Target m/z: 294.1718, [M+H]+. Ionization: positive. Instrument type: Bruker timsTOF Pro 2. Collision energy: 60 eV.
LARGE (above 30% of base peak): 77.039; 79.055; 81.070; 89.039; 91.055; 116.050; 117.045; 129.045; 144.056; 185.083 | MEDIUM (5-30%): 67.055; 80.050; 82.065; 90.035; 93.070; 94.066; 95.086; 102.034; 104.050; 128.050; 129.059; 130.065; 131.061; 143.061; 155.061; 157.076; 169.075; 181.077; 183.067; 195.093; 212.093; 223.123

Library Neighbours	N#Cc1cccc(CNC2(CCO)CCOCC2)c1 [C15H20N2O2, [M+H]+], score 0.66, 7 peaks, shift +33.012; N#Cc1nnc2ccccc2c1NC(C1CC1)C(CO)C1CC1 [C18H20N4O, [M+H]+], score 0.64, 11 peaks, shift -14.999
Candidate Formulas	C17H19N5 (+1.6 ppm), C9H20F5N5 (+2.2 ppm), C14H20FN5O (-2.3 ppm), C9H23N7O2S (+3.9 ppm); 16 CHNOPSFCl formulas within 10 ppm
Formula	C17H19N5
Smiles	Cc1nnc2c3ccccc3c(N3CC4CCCC4C3)nn12
